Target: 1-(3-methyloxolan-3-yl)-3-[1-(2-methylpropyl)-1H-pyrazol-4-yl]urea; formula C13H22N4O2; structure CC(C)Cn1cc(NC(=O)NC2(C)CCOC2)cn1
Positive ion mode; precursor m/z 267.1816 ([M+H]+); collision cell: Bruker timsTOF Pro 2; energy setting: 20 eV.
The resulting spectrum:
85.0654=6;102.0918=9;110.0352=11;140.1184=4;166.0978=84;183.1244=10;211.1194=6;267.1820=100
Ion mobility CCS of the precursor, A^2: 167.9
